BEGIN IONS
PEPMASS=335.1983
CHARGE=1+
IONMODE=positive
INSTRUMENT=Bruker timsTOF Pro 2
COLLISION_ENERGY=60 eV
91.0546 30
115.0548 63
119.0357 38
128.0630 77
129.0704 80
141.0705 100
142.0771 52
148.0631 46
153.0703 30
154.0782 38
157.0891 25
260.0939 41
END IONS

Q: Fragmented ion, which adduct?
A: [M+H]+
Q: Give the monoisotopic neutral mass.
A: 334.1906
Q: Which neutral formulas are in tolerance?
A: C16H31FN2S2 (-0.7 ppm), C19H22N6 (+1.3 ppm), C16H23FN6O (-2.1 ppm), C14H28FN4O2P (-7.1 ppm), C10H25F3N6O3 (-9.0 ppm); 30 CHNOPSFCl formulas within 10 ppm
Q: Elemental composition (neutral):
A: C19H22N6
Q: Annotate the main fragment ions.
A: 142.0771 C11H10+, 141.0705 C11H9+, 129.0704 C10H9+, 128.0630 C10H8+, 115.0548 C9H7+
Q: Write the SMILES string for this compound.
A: CN1CCC2(CC1)CN(c1ncnc3[nH]ncc13)Cc1ccccc12
